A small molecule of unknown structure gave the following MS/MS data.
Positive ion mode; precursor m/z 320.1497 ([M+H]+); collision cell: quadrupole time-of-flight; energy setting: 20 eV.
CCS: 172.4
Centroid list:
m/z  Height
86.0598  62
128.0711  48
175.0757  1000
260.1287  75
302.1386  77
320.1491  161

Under [M+H]+, neutral M equals 320.1497 - 1.0073 = 319.1424 Da.
37 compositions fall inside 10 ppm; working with C17H21NO5 (+1.4 ppm; RDBE 8).
Peak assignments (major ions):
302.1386 C17H20NO4+, loss of water (H2O)
260.1287 C15H18NO3+, loss of acetic acid (C2H4O2)
175.0757 C11H11O2+, loss of C6H11NO3
128.0711 C6H10NO2+, loss of C11H12O3
86.0598 C4H8NO+, loss of C13H14O4
Match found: C17H21NO5 / O=C(O)CC1COCCN1C(=O)c1cccc(C2CCOC2)c1
Stereoisomers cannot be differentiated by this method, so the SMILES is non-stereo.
